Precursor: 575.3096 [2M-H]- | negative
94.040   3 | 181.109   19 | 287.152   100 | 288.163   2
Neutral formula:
C15H20N4O2
Interpreted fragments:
287.152 C15H19N4O2-, 181.109 C8H13N4O-, 94.040 C4H4N3-
Index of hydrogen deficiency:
8
Give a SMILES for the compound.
CC(NC(=O)C(C)(C)Cc1ccc(O)cc1)c1nc[nH]n1
Library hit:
3-(4-hydroxyphenyl)-2,2-dimethyl-N-[1-(1H-1,2,4-triazol-3-yl)ethyl]propanamide
MS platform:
Bruker timsTOF Pro 2
CE:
40 eV
CCS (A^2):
229.4
